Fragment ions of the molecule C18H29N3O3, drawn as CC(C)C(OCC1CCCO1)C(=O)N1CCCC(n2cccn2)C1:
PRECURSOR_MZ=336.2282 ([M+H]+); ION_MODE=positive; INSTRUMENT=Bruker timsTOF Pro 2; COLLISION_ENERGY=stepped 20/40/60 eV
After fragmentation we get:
MZ=336.229|INT=1.00
MZ=206.166|INT=0.35
MZ=85.065|INT=0.33
MZ=138.128|INT=0.20
MZ=152.119|INT=0.18
MZ=157.123|INT=0.16
MZ=84.081|INT=0.14
MZ=234.161|INT=0.11
MZ=178.098|INT=0.06
MZ=252.172|INT=0.05
MZ=268.191|INT=0.04
MZ=166.124|INT=0.03
CCS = 176.2
